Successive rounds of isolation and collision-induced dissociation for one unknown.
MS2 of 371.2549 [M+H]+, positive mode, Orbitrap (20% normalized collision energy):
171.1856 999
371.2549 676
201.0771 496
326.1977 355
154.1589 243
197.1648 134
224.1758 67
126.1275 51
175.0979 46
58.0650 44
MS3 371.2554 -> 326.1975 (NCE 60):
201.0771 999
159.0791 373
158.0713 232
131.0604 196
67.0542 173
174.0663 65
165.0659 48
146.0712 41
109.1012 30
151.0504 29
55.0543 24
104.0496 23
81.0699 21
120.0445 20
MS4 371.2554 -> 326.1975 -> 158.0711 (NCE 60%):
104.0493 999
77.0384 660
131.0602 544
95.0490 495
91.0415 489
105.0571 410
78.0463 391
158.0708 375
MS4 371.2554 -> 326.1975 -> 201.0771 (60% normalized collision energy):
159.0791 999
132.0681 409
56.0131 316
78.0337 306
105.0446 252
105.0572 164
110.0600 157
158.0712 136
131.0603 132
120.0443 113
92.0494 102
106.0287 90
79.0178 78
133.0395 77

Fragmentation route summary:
C20H31N6O+ -(C2H7N)-> C18H24N5O+ -(C9H16N2O)-> C9H8N3+
C20H31N6O+ -(C2H7N)-> C18H24N5O+ -(C8H15N)-> C10H9N4O+
Proposed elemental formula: C20H30N6O
Structure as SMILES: CN(C)C(CNC(=O)NCc1ccc(-n2ccnc2)nc1)C1CCCCC1
